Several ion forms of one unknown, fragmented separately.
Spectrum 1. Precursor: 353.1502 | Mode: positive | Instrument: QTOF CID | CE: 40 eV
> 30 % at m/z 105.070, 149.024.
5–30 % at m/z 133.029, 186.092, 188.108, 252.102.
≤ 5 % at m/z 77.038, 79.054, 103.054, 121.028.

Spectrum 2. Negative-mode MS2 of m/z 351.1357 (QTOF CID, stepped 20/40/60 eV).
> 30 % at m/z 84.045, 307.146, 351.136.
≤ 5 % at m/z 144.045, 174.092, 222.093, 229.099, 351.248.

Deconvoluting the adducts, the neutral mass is 352.1429 from 353.1502 as [M+H]+; 352.1430 from 351.1357 as [M-H]-.
formula	C20H20N2O4
fragments	from the [M+H]+ precursor, 252.102 C16H14NO2+, 186.092 C12H12NO+, 149.024 C8H5O3+, 133.029 C8H5O2+, 105.070 C8H9+
smiles	O=C(O)c1cccc(C(=O)NCc2cccc(CN3CCCC3=O)c2)c1
